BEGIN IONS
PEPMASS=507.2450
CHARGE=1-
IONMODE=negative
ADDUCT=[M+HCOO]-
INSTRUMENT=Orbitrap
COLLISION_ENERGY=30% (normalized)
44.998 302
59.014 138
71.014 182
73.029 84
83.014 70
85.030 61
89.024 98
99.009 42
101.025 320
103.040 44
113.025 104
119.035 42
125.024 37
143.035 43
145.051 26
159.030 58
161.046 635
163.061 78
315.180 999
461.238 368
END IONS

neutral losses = CH2O2 (formic acid from the adduct) to 461.238
formula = C22H38O10
smiles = CC1=CCC(C(C)(C)OC2OC(COC3OC(C)C(O)C(O)C3O)C(O)C(O)C2O)CC1
